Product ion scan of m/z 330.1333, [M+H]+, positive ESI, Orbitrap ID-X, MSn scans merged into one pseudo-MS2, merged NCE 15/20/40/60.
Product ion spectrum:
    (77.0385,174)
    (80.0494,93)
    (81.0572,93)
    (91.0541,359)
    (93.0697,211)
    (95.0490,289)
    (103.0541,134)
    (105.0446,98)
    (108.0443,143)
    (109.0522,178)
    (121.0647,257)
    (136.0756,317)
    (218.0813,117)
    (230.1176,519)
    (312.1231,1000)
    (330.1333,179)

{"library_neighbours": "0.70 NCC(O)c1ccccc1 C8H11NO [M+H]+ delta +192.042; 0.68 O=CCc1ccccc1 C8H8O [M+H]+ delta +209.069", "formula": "C18H19NO5", "precursor_ion": "C18H20NO5+", "fragments": "312.1231 C18H18NO4+, 230.1176 C14H16NO2+, 136.0756 C8H10NO+, 121.0647 C8H9O+, 109.0522 C6H7NO+, 95.0490 C6H7O+, 93.0697 C7H9+, 91.0541 C7H7+", "neutral_losses": "H2O (water) to 312.1231", "diagnostic_ions": "77.0385 = phenyl", "groups": "carboxylic acid, amide, benzene ring", "name": "4-oxo-4-[4-(2-phenoxyethoxy)anilino]butanoic acid", "smiles": "O=C(O)CCC(=O)Nc1ccc(OCCOc2ccccc2)cc1"}
